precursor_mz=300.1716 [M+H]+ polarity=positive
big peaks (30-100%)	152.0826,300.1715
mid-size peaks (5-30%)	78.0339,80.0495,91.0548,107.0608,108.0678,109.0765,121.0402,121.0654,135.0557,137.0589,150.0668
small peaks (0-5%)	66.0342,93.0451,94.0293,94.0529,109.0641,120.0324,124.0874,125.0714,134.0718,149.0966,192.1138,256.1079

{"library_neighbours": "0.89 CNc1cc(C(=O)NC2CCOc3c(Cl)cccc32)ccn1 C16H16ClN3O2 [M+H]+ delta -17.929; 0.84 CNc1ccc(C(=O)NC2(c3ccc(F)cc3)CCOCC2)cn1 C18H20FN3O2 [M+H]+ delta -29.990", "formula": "C17H21N3O2", "smiles": "CCC(NC(=O)c1ccnc(NC)c1)c1ccccc1OC", "name": "N-[1-(2-methoxyphenyl)propyl]-2-(methylamino)pyridine-4-carboxamide", "instrument": "Bruker timsTOF Pro 2", "collision_energy": "stepped 20/40/60 eV", "ccs": "180.7"}
